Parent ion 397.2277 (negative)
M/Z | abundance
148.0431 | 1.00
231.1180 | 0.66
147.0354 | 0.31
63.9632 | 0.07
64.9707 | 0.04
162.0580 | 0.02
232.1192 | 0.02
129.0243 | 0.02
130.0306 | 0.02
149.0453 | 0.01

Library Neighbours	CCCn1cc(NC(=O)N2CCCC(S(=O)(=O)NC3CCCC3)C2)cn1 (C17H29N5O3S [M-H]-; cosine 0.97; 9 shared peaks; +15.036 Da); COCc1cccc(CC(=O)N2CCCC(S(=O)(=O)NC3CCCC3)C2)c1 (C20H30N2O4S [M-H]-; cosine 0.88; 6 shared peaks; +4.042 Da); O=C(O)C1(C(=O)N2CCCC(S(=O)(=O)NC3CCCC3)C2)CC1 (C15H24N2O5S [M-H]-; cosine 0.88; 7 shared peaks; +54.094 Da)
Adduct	[M-H]-
Candidate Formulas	C19H34N4O3S (-0.5 ppm), C19H31F5N2O (-1.7 ppm), C15H36ClN6O2P (+6.0 ppm), C22H30N4O3 (+8.0 ppm); 58 CHNOPSFCl formulas within 10 ppm
Formula	C19H34N4O3S
Fragments	148.0431 C5H10NO2S-; 64.9707 HO2S-; 63.9632 O2S-
Name	3-(cyclopentylsulfamoyl)-N-{8-methyl-8-azabicyclo[3.2.1]octan-3-yl}piperidine-1-carboxamide
Smiles	CN1C2CCC1CC(NC(=O)N1CCCC(S(=O)(=O)NC3CCCC3)C1)C2
Instrument	Bruker timsTOF Pro 2
Collision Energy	60 eV
Ccs	205.9
